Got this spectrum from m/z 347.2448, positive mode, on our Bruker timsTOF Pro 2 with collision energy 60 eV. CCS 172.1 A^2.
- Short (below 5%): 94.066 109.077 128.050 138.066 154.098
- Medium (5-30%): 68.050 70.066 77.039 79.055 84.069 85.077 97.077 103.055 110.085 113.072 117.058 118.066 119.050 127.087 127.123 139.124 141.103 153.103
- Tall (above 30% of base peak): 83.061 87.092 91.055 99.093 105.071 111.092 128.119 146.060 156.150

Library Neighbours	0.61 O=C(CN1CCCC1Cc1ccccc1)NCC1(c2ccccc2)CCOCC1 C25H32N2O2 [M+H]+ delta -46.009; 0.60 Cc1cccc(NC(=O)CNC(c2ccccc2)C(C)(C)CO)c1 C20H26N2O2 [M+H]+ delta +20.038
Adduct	[M+H]+
Neutral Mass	346.2369
Candidate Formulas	C19H30N4O2 (+1.9 ppm), C16H34N4O2S (-7.9 ppm), C17H29F3N4 (+8.9 ppm), C19H35FO2S (+9.7 ppm), C24H30N2 (-9.7 ppm); 18 CHNOPSFCl formulas within 10 ppm
Formula	C19H30N4O2
Fragments	146.060 C9H8NO+, 128.119 C6H14N3+, 111.092 C6H11N2+, 105.071 C8H9+, 87.092 C4H11N2+
Diagnostic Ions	91.055 = benzyl/tropylium
Smiles	CCOCc1ccccc1CNC(=O)N1CCN(C2CCNC2)CC1
